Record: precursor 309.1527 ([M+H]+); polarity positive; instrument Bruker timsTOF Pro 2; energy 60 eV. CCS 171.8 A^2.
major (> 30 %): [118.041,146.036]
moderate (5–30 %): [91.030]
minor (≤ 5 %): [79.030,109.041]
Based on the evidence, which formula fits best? C15H18F2N4O. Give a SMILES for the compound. C1CC(C(C)NC(=O)c2cnn3cccnc23)CCC1(F)F.
